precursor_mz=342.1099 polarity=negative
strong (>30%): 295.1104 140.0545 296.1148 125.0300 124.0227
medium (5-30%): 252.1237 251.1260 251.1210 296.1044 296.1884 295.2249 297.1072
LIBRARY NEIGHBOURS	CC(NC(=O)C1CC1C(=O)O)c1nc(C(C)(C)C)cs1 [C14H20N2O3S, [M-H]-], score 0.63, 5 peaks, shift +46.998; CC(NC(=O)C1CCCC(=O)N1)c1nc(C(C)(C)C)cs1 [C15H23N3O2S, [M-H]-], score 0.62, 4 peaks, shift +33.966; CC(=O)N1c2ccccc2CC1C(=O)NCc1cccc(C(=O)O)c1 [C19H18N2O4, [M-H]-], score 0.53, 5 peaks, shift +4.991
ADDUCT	[M-H]-
CANDIDATE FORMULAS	C17H17N3O5 (+1.0 ppm), C12H17F4N3O4 (+4.8 ppm), C17H26ClNS2 (-6.8 ppm); 70 CHNOPSFCl formulas within 10 ppm
FORMULA	C17H17N3O5
GROUPS	amide; nitro; benzene ring
SMILES	CC(=O)Nc1cccc(OCCNC(=O)c2ccc([N+](=O)[O-])cc2)c1
INSTRUMENT	Bruker timsTOF Pro 2
COLLISION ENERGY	20/40/60 eV combined
CCS	189.6
